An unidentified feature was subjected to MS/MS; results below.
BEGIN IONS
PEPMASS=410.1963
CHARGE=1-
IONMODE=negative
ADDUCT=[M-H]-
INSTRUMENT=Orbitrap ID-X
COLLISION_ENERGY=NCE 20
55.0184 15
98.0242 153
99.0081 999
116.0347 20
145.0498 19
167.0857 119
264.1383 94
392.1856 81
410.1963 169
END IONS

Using [M-H]-, the arithmetic 410.1963 + 1.0073 gives 411.2036 Da for M.
41 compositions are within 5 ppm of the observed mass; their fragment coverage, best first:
C16H33N3O7S -0.8 ppm, 100%
C17H26FN7O4 +1.3 ppm, 100%
C14H27F2N7O5 -1.5 ppm, 100%
C24H29NO5 -2.4 ppm, 100%
Parsimony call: C24H29NO5 (-2.4 ppm, RDBE 11) beats C16H33N3O7S, which covers the fragments equally but needs more heteroatom kinds.
The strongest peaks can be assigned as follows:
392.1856 C24H26NO4-, loss of water (H2O)
264.1383 C18H18NO-, loss of C6H10O4
167.0857 C13H11-, loss of C11H17NO5
99.0081 C4H3O3-, loss of C20H25NO2
98.0242 C4H4NO2-, loss of C20H24O3
Ontology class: Benzenoids > Benzene and substituted derivatives > Biphenyls and derivatives
Compound: Sacubitril. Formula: C24H29NO5. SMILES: c1cc(-c2ccccc2)ccc1CC(CC(C)C(=O)OCC)NC(=O)CCC(=O)O.
